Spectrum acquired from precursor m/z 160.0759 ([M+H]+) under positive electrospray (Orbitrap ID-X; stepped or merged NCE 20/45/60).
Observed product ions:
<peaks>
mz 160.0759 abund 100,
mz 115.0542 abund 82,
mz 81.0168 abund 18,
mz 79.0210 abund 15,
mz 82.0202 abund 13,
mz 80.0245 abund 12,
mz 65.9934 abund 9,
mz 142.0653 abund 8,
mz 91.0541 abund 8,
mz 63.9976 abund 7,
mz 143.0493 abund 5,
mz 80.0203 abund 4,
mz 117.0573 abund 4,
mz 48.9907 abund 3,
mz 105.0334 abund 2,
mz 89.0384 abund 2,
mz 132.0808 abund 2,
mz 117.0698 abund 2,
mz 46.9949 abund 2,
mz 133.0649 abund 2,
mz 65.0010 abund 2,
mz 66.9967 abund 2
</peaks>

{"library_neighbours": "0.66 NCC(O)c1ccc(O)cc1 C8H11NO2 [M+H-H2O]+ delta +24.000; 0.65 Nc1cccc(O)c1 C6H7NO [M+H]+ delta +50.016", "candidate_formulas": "C10H9NO (+1.3 ppm)", "formula": "C10H9NO", "precursor_ion": "C10H10NO+", "class": "Indanones", "smiles": "C1C(=CN)C(=O)c2ccccc21", "name": "Drinidene"}
